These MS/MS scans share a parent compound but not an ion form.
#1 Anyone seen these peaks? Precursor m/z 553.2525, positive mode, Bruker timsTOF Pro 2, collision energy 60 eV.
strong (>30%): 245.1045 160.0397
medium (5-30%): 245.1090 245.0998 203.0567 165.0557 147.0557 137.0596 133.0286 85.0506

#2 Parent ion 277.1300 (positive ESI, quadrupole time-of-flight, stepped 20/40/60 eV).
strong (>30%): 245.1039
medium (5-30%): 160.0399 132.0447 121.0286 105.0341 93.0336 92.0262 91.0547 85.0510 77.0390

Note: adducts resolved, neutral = 276.1226 from 553.2525 as [2M+H]+, 276.1227 from 277.1300 as [M+H]+.
formula: C13H16N4O3
fragments: from the [2M+H]+ precursor, 245.1045 C12H13N4O2+, 203.0567 C9H7N4O2+, 165.0557 C9H9O3+, 137.0596 C8H9O2+, 133.0286 C8H5O2+
smiles: CCCn1nnnc1COc1cccc(C(=O)OC)c1
